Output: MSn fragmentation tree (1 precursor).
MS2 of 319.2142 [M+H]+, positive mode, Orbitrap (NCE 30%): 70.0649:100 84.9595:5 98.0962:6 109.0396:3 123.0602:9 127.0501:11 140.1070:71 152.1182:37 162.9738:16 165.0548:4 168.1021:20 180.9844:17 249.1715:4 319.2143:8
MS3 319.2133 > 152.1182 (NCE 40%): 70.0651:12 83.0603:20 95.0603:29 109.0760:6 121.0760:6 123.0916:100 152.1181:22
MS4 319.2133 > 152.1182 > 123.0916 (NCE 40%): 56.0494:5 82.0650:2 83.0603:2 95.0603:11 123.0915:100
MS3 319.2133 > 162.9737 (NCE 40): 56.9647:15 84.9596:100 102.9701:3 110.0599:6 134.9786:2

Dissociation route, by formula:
C17H27N4O2+ -(C9H13NO2)-> C8H14N3+ -(CH3N)-> C7H11N2+
Formula: C17H26N4O2
Smiles: C1CCC(C(=O)N2CCC(c3nccn3C)C2)N1C(=O)CCC
Name: 1-{2-[3-(1-methyl-1H-imidazol-2-yl)pyrrolidine-1-carbonyl]pyrrolidin-1-yl}butan-1-one
